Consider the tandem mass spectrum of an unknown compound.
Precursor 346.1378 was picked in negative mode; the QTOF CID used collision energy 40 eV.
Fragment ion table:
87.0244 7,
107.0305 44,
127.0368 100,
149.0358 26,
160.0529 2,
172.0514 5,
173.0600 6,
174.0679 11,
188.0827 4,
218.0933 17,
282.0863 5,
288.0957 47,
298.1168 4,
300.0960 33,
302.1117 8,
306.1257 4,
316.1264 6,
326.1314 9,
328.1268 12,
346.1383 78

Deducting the [M-H]- adduct from the precursor gives 346.1378 + 1.0073 = 347.1451 Da.
61 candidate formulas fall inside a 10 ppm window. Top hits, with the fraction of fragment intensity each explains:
C18H19F2N3O2 +1.6 ppm, 99%
C13H20ClF2N7 +4.0 ppm, 80%
C11H16F3N9O +6.0 ppm, 82%
C11H16F3N9O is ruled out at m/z 298.1168, a fragment that C18H19F2N3O2 explains as C17H14F2N3-.
Given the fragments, C18H19F2N3O2 is the most plausible formula (+1.6 ppm; RDBE 10).
Breaking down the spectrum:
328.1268 C18H16F2N3O-, loss of water (H2O)
326.1314 C18H17FN3O2-, loss of hydrogen fluoride (FH)
302.1117 C16H14F2N3O-, loss of C2H4O
300.0960 C16H12F2N3O-, loss of C2H6O
288.0957 C15H12F2N3O-, loss of C3H6O
218.0933 C11H12N3O2-, loss of C7H6F2
127.0368 C7H5F2-, loss of C11H13N3O2
107.0305 C7H4F-, loss of C11H14FN3O2
87.0244 C7H3-, loss of C11H15F2N3O2
Q: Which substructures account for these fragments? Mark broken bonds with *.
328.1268 *CCN(CC*)c1ccc(NC(=O)c2cccc(C(F)F)c2)c(C)n1
218.0933 *C(=O)Nc1ccc(N2CCOCC2)nc1C
127.0368 *c1cccc(C(F)F)c1
What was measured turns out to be Cc1nc(N2CCOCC2)ccc1NC(=O)c1cccc(C(F)F)c1, i.e. C18H19F2N3O2.
